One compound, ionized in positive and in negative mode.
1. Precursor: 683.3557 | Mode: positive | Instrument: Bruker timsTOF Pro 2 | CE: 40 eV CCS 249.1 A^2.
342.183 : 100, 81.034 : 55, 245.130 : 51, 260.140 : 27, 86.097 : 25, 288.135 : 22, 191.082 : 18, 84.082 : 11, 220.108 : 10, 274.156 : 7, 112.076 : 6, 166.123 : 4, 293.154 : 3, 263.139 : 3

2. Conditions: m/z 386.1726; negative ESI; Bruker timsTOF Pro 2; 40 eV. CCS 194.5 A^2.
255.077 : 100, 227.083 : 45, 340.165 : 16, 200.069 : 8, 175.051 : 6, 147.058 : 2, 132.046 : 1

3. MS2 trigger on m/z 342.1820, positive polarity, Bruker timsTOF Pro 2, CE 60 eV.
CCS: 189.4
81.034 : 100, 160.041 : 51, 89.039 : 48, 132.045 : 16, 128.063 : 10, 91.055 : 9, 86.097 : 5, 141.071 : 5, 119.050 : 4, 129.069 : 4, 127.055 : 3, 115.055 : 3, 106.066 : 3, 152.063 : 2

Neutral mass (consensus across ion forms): 341.1742 from 683.3557 as [2M+H]+; 341.1744 from 386.1726 as [M+HCOO]-; 341.1747 from 342.1820 as [M+H]+
FORMULA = C19H23N3O3
FRAGMENTS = from the [M+H]+ precursor, 160.041 C9H6NO2+; 132.045 C8H6NO+; 91.055 C7H7+; 89.039 C7H5+; 81.034 C5H5O+
NAME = 3-({[cyclobutyl(methyl)carbamoyl]amino}methyl)-N-[(furan-2-yl)methyl]benzamide
SMILES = CN(C(=O)NCc1cccc(C(=O)NCc2ccco2)c1)C1CCC1
